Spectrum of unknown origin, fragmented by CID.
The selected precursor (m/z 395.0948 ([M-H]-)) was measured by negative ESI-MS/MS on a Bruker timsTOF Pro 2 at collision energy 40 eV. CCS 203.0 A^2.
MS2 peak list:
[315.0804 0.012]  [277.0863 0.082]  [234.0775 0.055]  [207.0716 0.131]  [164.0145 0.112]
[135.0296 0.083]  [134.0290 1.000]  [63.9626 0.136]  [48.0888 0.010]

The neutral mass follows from [M-H]- as 395.0948 + 1.0073 = 396.1021 Da.
200 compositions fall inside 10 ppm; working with C17H21ClN4O3S (-0.5 ppm; RDBE 9).
Here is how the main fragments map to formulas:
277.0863 C13H14ClN4O-, loss of C4H6O2S
134.0290 C4H8NO2S-, loss of C13H12ClN3O
63.9626 O2S-, loss of C17H20ClN4O
Which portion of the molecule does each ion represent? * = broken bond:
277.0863 *N(*)C(=O)Nc1cnn(-c2ccccc2Cl)c1C(C)C
134.0290 *N1CCS(=O)(=O)CC1
Everything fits N-[1-(2-chlorophenyl)-5-(propan-2-yl)-1H-pyrazol-4-yl]-1,1-dioxo-1lambda6-thiomorpholine-4-carboxamide, C17H21ClN4O3S, SMILES CC(C)c1c(NC(=O)N2CCS(=O)(=O)CC2)cnn1-c1ccccc1Cl.
